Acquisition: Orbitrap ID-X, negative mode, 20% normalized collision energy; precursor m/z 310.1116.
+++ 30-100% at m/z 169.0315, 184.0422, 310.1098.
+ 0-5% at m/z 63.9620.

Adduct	[M-H]-
Formula	C15H21NO4S
Smiles	Cc1ccc(C)c(S(=O)(=O)NC2(C(=O)O)CCCCC2)c1
